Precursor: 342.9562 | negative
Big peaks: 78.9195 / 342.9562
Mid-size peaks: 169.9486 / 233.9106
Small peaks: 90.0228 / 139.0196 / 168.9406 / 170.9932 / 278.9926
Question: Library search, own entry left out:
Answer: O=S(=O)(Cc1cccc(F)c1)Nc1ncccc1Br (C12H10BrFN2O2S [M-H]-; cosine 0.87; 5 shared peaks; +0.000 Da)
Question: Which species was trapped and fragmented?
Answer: [M-H]-
Question: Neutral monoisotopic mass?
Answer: 343.9630
Question: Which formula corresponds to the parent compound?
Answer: C12H10BrFN2O2S
Question: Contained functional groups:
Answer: sulfonamide, benzene ring, pyridine, aryl fluoride, aryl bromide
Question: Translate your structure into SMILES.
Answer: O=S(=O)(Cc1cccc(F)c1)Nc1ccc(Br)cn1
Question: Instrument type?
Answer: Bruker timsTOF Pro 2
Question: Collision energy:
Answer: stepped 20/40/60 eV
Question: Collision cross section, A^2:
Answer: 164.2
